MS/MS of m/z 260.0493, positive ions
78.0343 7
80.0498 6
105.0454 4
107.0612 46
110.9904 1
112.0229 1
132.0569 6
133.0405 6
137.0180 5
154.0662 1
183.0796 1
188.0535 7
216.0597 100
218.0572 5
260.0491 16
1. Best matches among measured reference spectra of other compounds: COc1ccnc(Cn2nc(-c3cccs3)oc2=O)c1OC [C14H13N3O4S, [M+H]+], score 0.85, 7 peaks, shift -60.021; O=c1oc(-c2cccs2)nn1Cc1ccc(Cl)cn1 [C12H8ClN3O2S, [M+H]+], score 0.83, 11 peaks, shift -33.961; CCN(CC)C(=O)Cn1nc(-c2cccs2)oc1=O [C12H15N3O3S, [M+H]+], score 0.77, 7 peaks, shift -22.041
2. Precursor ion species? [M+H]+
3. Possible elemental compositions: C12H9N3O2S (+1.8 ppm), C9H10FN3O3S (-2.6 ppm), C11H11ClFNO3 (+3.4 ppm), C9H7F2N3O4 (+6.0 ppm), C14H7F2NO2 (-9.5 ppm); 31 CHNOPSFCl formulas within 10 ppm
4. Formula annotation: C12H9N3O2S
5. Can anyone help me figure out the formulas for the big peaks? 216.0597 C11H10N3S+, 137.0180 C6H5N2S+, 132.0569 C7H6N3+, 80.0498 C5H6N+, 78.0343 C5H4N+
6. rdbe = 10
7. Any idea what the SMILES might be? O=c1oc(-c2cccs2)nn1Cc1ccccn1
8. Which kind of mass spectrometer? Bruker timsTOF Pro 2
9. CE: 20 eV
10. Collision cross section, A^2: 155.2
